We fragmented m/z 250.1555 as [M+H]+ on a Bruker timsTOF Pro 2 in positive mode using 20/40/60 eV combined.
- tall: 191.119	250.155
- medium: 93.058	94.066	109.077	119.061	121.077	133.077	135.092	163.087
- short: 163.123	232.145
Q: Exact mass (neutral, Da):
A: 249.1477
Q: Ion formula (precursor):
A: C13H20N3O2+
Q: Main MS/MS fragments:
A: 191.119 C11H15N2O+, 135.092 C8H11N2+, 121.077 C7H9N2+, 94.066 C6H8N+, 93.058 C6H7N+
Q: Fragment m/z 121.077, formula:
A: C7H9N2+
Q: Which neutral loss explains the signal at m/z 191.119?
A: C2H5NO
Q: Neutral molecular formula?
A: C13H19N3O2
Q: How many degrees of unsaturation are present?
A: 6
Q: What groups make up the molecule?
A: amide; alcohol; aniline nitrogen; pyridine; piperidine
Q: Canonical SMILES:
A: Cc1cnccc1N1CCCC(O)(CC(N)=O)C1
